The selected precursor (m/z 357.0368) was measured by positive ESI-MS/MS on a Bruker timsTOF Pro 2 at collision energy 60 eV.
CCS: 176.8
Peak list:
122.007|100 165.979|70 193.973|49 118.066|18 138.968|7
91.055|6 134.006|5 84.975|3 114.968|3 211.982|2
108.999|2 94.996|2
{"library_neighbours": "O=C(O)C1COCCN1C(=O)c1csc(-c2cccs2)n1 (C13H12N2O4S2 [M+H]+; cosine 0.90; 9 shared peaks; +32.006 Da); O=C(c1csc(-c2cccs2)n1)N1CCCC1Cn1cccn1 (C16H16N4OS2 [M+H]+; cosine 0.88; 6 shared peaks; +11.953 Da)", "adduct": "[M+H]+", "candidate_formulas": "C17H12N2O3S2 (+1.7 ppm), C19H10F2O3S (-6.6 ppm), C15H3F3N6O2 (+7.2 ppm); 164 CHNOPSFCl formulas within 10 ppm", "formula": "C17H12N2O3S2", "fragments": "193.973 C8H4NOS2+; 165.979 C7H4NS2+; 118.066 C8H8N+", "groups": "carboxylic acid, amide, benzene ring, thiophene, thiazole", "smiles": "O=C(O)C1CN(C(=O)c2csc(-c3ccsc3)n2)c2ccccc21", "name": "1-[2-(thiophen-3-yl)-1,3-thiazole-4-carbonyl]-2,3-dihydro-1H-indole-3-carboxylic acid"}
